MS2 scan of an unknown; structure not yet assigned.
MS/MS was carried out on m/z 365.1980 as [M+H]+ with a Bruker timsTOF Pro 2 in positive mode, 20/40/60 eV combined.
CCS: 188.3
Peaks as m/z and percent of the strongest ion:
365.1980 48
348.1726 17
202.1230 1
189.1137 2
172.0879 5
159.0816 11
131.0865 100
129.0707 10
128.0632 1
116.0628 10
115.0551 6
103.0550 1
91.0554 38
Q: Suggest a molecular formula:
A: C21H24N4O2
Q: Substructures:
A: amide, aniline nitrogen, benzene ring, pyridine, piperazine
Q: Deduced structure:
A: Cc1ccccc1C1(C(=O)N2CCN(c3ncccc3C(N)=O)CC2)CC1
Q: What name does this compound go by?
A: 2-{4-[1-(2-methylphenyl)cyclopropanecarbonyl]piperazin-1-yl}pyridine-3-carboxamide
